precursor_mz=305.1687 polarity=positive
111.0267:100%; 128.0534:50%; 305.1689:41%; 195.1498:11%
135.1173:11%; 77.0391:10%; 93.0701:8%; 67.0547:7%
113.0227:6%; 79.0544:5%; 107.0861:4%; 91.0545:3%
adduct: [M+H]+
formula: C17H24N2OS
fragments: 195.1498 C11H19N2O+; 128.0534 C6H10NS+; 111.0267 C6H7S+
smiles: O=C(NCCc1cccs1)NC1CC2CC1C1CCCC21
name: 3-[2-(thiophen-2-yl)ethyl]-1-{tricyclo[5.2.1.0,2,6]decan-8-yl}urea
instrument: Bruker timsTOF Pro 2
collision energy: stepped 20/40/60 eV
ccs: 172.7
